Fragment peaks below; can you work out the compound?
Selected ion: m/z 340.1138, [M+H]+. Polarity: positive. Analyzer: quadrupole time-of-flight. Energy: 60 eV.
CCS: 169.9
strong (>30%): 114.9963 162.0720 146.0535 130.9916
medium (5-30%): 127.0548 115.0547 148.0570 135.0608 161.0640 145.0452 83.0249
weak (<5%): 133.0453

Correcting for [M+H]+, the parent compound comes out at 340.1138 - 1.0073 = 339.1065 Da.
74 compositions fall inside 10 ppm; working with C15H18FN3O3S (+3.6 ppm; RDBE 8).
Working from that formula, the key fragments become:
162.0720 C10H9FN+, loss of C5H10N2O3S
148.0570 C9H7FN+, loss of C6H12N2O3S
127.0548 C10H7+, loss of C5H12FN3O3S
115.0547 C9H7+, loss of C6H12FN3O3S
114.9963 C3H3N2OS+, loss of C12H16FNO2
Correct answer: CCn1nccc1S(=O)(=O)N1CC(O)CC1c1cccc(F)c1 with formula C15H18FN3O3S
